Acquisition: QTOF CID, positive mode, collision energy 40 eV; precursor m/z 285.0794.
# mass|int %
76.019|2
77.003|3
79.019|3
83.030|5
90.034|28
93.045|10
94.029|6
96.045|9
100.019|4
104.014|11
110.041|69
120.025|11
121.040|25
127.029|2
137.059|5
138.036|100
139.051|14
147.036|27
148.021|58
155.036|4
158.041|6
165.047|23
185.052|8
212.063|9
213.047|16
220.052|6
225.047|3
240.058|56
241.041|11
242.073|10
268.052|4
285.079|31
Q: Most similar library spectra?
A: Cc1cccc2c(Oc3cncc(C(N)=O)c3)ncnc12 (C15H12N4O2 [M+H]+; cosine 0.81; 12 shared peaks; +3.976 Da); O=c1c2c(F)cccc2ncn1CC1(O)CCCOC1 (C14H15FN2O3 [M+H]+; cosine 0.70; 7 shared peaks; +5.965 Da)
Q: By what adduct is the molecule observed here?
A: [M+H]+
Q: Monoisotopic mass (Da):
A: 284.0710
Q: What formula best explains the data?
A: C14H9FN4O2
Q: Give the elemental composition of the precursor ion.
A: C14H10FN4O2+
Q: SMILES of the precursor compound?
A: NC(=O)c1cncc(Oc2ncnc3c(F)cccc23)c1
Q: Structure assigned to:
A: 5-[(8-fluoroquinazolin-4-yl)oxy]pyridine-3-carboxamide
